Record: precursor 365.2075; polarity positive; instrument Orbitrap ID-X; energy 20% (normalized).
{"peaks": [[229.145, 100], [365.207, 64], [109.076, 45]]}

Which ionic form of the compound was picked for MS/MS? [M+H]+
Monoisotopic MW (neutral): 364.2012
Formula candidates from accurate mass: C25H26F2 (-0.1 ppm), C18H34FO2PS (+0.3 ppm), C20H24N6O (-2.6 ppm), C17H33FN2OS2 (-4.4 ppm), C14H28F4N2O4 (+4.7 ppm); 22 CHNOPSFCl formulas within 5 ppm
Determine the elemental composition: C20H24N6O
Write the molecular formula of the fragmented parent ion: C20H25N6O+
Elucidated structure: CC(C)(C(=O)N1CCC(c2nc(-c3ccccc3)n[nH]2)CC1)c1cnc[nH]1
